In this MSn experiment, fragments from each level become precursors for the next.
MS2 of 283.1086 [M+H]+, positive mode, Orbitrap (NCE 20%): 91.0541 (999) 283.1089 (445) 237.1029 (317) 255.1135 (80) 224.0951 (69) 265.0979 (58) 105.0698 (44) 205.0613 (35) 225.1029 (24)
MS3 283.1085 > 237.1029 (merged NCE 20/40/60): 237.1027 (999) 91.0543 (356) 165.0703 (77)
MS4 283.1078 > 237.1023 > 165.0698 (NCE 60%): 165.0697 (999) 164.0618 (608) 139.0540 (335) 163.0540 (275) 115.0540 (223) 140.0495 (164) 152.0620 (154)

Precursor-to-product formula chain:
C16H15N2O3+ -(CH2O2)-> C15H13N2O+
1. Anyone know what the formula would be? C16H14N2O3
2. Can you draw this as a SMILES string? O=C(O)COc1nn(Cc2ccccc2)c2ccccc12
3. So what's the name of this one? bendazac
